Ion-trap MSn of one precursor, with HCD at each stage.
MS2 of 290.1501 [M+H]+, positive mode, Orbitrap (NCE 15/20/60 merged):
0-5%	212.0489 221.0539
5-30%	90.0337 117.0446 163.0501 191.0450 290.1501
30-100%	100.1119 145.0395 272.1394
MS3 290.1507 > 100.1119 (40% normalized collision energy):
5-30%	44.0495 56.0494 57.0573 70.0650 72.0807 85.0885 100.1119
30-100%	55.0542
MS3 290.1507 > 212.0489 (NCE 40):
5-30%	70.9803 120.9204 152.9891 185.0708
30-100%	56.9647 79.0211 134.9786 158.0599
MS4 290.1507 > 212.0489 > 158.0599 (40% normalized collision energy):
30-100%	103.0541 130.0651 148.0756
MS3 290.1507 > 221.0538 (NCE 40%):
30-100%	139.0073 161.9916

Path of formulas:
C15H20N3O3+ -(C9H6N2O3)-> C6H14N+
Formula:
C15H19N3O3
Annotation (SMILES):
[nH]1nc(C(=O)N(CC)CC(C)(C)O)c2ccccc2c1=O
